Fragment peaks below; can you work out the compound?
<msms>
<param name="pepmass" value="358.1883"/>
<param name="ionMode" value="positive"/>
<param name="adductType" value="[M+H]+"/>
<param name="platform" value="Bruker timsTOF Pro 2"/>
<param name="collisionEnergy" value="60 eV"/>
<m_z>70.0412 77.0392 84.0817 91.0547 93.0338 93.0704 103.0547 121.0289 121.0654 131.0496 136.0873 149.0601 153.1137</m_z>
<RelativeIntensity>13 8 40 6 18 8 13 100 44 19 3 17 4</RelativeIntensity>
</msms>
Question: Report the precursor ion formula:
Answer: C18H24N5O3+
Question: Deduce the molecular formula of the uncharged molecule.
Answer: C18H23N5O3
Question: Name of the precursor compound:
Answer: 2-ethoxy-N-{2-oxo-2-[2-(1H-1,2,4-triazol-3-yl)piperidin-1-yl]ethyl}benzamide
Question: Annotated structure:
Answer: CCOc1ccccc1C(=O)NCC(=O)N1CCCCC1c1nc[nH]n1
